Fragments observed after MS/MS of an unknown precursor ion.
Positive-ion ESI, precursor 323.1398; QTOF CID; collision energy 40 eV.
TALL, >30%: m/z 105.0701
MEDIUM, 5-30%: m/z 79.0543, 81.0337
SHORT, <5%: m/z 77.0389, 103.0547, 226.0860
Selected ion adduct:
[M+H]+
MolecularFormula:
C19H18N2O3
Moieties:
amide, benzene ring, pyridine, furan
Structure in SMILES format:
c1ccc(C(=O)NCc2ccoc2)c(=O)n1Cc1cccc(C)c1
